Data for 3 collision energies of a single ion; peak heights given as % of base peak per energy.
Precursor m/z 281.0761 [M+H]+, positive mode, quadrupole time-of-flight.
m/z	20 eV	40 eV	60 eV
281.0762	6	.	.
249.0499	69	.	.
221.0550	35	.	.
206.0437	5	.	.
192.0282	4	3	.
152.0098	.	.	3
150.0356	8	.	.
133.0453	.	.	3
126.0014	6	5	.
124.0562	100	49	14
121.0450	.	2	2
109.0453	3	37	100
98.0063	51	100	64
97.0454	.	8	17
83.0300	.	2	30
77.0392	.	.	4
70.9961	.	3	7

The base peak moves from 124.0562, C7H7FN+, at the lowest energy to 109.0453, C7H6F+, at the highest.
{"fragments": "249.0499 C12H10FN2OS+, 221.0550 C11H10FN2S+, 124.0562 C7H7FN+, 109.0453 C7H6F+, 98.0063 C4H4NS+, 97.0454 C6H6F+", "formula": "C13H13FN2O2S", "smiles": "COCc1ncc(C(=O)NCc2ccc(F)cc2)s1"}
